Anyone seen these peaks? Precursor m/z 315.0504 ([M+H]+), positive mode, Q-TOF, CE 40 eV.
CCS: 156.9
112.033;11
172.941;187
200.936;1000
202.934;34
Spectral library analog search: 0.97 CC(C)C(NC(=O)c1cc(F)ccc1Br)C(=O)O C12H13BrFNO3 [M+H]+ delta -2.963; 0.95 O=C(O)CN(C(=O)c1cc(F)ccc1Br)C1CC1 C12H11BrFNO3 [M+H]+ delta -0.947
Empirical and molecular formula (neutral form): C13H16BrFN2O
Main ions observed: 200.936 C7H3BrFO+, 172.941 C6H3BrF+
What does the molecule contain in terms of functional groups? amide; primary amine; benzene ring; piperidine; aryl fluoride; aryl bromide
Output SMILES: CC1CC(N)CCN1C(=O)c1cc(F)ccc1Br
